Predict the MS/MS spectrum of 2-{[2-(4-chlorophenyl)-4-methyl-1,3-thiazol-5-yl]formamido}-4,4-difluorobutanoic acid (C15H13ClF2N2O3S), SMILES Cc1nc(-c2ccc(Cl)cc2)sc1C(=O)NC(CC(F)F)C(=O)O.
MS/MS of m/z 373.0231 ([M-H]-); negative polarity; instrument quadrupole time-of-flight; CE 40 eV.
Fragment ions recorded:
High (30-100%): [70.9962 207.9995 [C10H7ClNS-]]
Mid (5-30%): [246.0150 169.9834 255.0336 152.0182]
Low (0-5%): [213.0780 289.0201 264.0138 168.9887 80.0146 [C4H2NO-]]
Ion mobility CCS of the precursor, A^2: 187.0
